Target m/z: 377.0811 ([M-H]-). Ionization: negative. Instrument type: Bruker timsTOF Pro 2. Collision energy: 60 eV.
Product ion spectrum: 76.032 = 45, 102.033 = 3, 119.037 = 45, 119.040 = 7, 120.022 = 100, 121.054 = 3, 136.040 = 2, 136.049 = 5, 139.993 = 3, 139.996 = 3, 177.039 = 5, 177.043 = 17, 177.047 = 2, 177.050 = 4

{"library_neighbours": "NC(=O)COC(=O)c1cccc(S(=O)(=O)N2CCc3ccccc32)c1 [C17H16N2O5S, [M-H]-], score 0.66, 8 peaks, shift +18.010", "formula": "C17H18N2O6S", "smiles": "c1cc(S(=O)(=O)N(C)c2ccccc2OC)ccc1C(=O)OCC(N)=O"}
